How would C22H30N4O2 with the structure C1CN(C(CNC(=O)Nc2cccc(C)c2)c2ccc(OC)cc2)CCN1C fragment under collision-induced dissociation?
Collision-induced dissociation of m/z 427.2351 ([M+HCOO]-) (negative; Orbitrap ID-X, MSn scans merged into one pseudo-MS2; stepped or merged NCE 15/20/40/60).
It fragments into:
- HIGH (>30%): 44.9976; 106.0661
- MID (5-30%): 41.9984; 381.2285
- LOW (<5%): 427.2341
